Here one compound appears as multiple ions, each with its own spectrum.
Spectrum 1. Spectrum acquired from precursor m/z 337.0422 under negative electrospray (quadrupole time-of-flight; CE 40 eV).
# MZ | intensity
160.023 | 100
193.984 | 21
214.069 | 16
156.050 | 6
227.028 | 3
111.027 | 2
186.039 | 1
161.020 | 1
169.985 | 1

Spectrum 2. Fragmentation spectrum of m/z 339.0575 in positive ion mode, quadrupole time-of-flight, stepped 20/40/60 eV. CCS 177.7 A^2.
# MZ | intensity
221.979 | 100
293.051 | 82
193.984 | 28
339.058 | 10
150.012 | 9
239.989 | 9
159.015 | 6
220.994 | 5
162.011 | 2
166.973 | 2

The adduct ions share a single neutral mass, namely 338.0495 from 337.0422 as [M-H]-; 338.0502 from 339.0575 as [M+H]+.
So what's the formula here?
C15H15ClN2O3S
Assign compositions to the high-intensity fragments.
from the [M+H]+ precursor, 293.051 C14H14ClN2OS+, 221.979 C10H5ClNOS+, 220.994 C10H6ClN2S+, 193.984 C9H5ClNS+, 159.015 C9H5NS+
Assigned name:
2-{[2-(2-chlorophenyl)-1,3-thiazol-4-yl]formamido}-2-methylbutanoic acid
Can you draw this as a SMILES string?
CC(CC)(NC(=O)c1csc(-c2ccccc2Cl)n1)C(=O)O
